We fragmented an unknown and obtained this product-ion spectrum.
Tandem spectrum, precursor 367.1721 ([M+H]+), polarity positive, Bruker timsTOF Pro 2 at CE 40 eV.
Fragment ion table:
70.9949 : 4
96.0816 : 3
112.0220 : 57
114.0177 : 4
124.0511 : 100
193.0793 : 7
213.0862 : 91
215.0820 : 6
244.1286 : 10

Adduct [M+H]+ -> M = 367.1721 - 1.0073 = 366.1648 Da
Accurate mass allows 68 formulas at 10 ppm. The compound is C16H23FN6OS (+2.8 ppm, 8 rings plus double bonds).
Identify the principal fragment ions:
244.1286 C11H19FN3S+, loss of C5H5N3O
213.0862 C10H14FN2S+, loss of C6H10N4O
193.0793 C10H13N2S+, loss of C6H11FN4O
124.0511 C5H6N3O+, loss of C11H18FN3S
112.0220 C5H6NS+, loss of C11H18FN5O
Each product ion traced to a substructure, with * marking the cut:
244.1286 *N(C)CC1CC(F)CN1Cc1csc(C)n1
213.0862 *CC1CC(F)CN1Cc1csc(C)n1
193.0793 *CC1CC(*)CN1Cc1csc(C)n1
124.0511 *C(=O)c1cnn(C)c1N
Formula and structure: C16H23FN6OS; Cc1nc(CN2CC(F)CC2CN(C)C(=O)c2cnn(C)c2N)cs1
